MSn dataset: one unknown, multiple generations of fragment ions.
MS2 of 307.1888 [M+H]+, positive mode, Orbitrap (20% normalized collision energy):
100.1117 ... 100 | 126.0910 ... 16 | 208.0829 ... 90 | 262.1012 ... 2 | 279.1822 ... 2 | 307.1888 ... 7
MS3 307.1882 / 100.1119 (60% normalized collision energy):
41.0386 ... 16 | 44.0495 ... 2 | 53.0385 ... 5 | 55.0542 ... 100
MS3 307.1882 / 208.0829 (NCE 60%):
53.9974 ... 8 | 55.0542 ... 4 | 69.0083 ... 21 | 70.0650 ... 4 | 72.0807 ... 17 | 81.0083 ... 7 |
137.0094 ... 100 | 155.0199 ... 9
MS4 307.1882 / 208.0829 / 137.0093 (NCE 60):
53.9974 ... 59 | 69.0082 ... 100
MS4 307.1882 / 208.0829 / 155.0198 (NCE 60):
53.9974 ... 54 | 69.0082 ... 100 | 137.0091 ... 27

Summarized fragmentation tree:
C14H23N6O2+, minus C8H9N5O2 gives C6H14N+
C14H23N6O2+, minus C6H13N gives C8H10N5O2+, minus C4H9N gives C4HN4O2+
Question: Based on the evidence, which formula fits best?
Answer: C14H22N6O2
Question: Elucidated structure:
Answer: N1(C(=O)c2n[nH]nc2NC(=O)N2CCCCCC2)CCCC1
